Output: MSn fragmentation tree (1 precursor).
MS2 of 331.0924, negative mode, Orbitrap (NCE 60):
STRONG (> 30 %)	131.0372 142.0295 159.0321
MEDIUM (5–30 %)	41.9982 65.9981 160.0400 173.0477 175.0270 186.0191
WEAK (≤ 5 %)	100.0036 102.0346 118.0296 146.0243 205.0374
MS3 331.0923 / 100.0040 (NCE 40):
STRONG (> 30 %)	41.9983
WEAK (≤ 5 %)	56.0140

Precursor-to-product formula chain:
C16H15N2O6-, minus C13H13NO3 gives C3H2NO3-
Adduct	[M-H]-
Formula	C16H16N2O6
Class	Carboxylic acids and derivatives / Amino acids, peptides, and analogues
Smiles	O=C(O)CNC(=O)c1c(O)c2ccccc2n(OCC2CC2)c1=O
Name	Desidustat
